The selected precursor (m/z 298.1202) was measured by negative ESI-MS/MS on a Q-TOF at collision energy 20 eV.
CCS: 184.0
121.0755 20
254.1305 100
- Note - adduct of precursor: [M-H]-
- What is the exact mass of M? 299.1270
- Possible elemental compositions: C16H17N3O3 (+1.6 ppm), C8H21N5O5S (+3.8 ppm), C11H26ClN3S2 (+6.0 ppm), C9H22FN5OS2 (+8.3 ppm), C10H22ClN3O5 (+9.0 ppm); 32 CHNOPSFCl formulas within 10 ppm
- Proposed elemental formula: C16H17N3O3
- Annotated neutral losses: CO2 (carbon dioxide) to 254.1305
- Proposed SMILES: n1cc(C(=O)Nc2cccc(CC(=O)O)c2)c2n1CCCC2
- Identified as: 2-(3-{4H,5H,6H,7H-pyrazolo[1,5-a]pyridine-3-amido}phenyl)acetic acid
